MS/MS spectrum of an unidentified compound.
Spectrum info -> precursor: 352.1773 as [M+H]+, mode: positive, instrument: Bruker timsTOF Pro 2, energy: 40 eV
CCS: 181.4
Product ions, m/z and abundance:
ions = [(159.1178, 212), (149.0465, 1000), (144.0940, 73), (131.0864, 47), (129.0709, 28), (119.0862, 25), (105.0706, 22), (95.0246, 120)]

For [M+H]+ the neutral molecule weighs 352.1773 - 1.0073 = 351.1700.
Searched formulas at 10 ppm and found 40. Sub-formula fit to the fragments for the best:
C19H21N5O2 +1.4 ppm, 100%
C16H22FN5O3 -1.8 ppm, 100%
C19H29NOS2 +2.8 ppm, 92%
C12H26FN7S2 +7.1 ppm, 73%
C16H25N5O2S -8.2 ppm, 100%
Tie-break: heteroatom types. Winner C19H21N5O2 (+1.4 ppm, RDBE 12); runner-up C16H22FN5O3 needs more element kinds.
Reading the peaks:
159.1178 C12H15+, loss of C7H7N5O2
149.0465 C6H5N4O+, loss of C13H17NO
144.0940 C11H12+, loss of C8H10N5O2
131.0864 C10H11+, loss of C9H11N5O2
Confirmed: Cc1ccc(C)c(C2CCCN2C(=O)Cn2ncn3nccc3c2=O)c1 (C19H21N5O2).
